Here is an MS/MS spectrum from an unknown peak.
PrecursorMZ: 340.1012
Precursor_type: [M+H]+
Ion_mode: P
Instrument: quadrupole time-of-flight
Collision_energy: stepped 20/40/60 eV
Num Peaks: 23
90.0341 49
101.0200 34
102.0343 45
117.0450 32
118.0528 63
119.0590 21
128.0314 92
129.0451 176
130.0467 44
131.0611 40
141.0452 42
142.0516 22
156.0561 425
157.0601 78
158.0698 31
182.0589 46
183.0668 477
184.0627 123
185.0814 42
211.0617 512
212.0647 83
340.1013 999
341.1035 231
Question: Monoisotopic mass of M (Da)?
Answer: 339.0932
Question: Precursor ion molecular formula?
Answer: C17H12F2N5O+
Question: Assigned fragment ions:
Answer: 211.0617 C11H7N4O+; 185.0814 C10H9N4+; 183.0668 C10H7N4+; 156.0561 C9H6N3+; 141.0452 C9H5N2+; 128.0314 C6H4F2N+; 102.0343 C7H4N+; 90.0341 C6H4N+
Question: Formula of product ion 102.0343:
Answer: C7H4N+
Question: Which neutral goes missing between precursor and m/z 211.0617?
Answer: C6H5F2N
Question: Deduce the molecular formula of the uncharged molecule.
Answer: C17H11F2N5O
Question: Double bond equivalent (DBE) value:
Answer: 14
Question: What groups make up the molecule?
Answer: amide, aniline nitrogen, nitrile, benzene ring, pyrazole, aryl fluoride
Question: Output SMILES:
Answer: N#Cc1cnn(-c2cccc(C(=O)Nc3ccc(F)c(F)c3)c2)c1N
Question: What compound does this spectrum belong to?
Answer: 3-(5-amino-4-cyano-1H-pyrazol-1-yl)-N-(3,4-difluorophenyl)benzamide
